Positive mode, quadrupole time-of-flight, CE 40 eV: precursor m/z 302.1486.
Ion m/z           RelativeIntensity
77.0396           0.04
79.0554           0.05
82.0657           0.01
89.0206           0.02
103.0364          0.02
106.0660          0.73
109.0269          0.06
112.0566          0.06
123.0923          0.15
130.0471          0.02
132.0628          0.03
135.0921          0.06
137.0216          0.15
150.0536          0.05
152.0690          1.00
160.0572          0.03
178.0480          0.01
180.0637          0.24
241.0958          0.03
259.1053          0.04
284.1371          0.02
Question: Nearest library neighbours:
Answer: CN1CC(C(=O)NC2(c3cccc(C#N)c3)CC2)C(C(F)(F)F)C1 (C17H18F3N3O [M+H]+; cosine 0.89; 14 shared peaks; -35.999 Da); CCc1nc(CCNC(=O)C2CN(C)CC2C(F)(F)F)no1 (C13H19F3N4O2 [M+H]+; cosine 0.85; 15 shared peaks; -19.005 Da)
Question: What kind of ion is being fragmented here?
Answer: [M+H]+
Question: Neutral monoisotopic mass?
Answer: 301.1402
Question: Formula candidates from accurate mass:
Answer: C8H23N5O5S (-2.2 ppm), C9H24N3O6P (+3.5 ppm), C14H18F3N3O (+3.7 ppm); 31 CHNOPSFCl formulas within 10 ppm
Question: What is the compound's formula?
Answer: C14H18F3N3O
Question: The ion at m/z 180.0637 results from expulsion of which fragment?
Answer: C7H10N2
Question: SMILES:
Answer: Cc1cccnc1CNC(=O)C1CN(C)CC1C(F)(F)F
